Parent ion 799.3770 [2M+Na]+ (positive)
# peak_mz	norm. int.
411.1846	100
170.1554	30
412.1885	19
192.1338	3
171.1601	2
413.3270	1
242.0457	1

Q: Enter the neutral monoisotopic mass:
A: 388.1933
Q: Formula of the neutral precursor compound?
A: C20H28N4O2S
Q: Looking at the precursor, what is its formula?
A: C40H56N8NaO4S2+
Q: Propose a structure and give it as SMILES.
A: CCCN(Cc1nnc(C(=O)Nc2ccc(C)cc2)s1)CC1CCCCO1
Q: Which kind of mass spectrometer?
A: Bruker timsTOF Pro 2
Q: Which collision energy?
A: 60 eV
Q: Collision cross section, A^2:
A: 283.3
